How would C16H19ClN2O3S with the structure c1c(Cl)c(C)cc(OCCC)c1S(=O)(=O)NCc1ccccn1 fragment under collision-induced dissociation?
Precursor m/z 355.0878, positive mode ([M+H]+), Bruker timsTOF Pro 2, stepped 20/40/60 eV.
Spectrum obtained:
355.088 (1.000) C16H20ClN2O3S+; 171.023 (0.757); 92.050 (0.671) C6H6N+; 109.076 (0.419) C6H9N2+; 188.978 (0.273) C7H6ClO2S+; 160.983 (0.222) C6H6ClOS+; 107.061 (0.174) C6H7N2+; 112.008 (0.103); 172.983 (0.085) C7H6ClOS+; 97.011 (0.082)
CCS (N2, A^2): 184.4
